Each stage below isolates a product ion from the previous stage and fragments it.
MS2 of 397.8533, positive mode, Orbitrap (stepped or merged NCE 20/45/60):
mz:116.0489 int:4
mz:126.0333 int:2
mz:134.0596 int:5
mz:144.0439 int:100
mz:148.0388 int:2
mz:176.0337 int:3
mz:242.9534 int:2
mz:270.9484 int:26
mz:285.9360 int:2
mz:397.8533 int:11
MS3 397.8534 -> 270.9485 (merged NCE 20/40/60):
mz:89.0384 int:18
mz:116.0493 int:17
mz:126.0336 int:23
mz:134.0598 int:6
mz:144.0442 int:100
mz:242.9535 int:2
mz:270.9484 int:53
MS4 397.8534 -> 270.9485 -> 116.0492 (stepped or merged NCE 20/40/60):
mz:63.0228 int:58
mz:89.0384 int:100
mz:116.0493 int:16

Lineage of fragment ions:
C9H6I2NO+ -(I)-> C9H6INO+ -(CIO)-> C8H6N+
Adduct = [M+H]+
Formula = C9H5I2NO
Smiles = Oc1c(I)cc(I)c2cccnc12
Name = iodoquinol
